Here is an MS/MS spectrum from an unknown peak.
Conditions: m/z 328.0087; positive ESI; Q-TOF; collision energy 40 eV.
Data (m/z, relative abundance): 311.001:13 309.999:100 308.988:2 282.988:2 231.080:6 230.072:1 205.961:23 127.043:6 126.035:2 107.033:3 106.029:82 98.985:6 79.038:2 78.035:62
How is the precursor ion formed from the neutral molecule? [M+H]+. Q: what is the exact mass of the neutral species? 327.0007. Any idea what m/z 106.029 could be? C6H4NO+. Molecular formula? C15H10BrN3O. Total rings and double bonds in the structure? 12. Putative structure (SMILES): O=C(Nc1ccc(Br)c2cccnc12)c1cccnc1. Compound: N-(5-bromoquinolin-8-yl)pyridine-3-carboxamide.
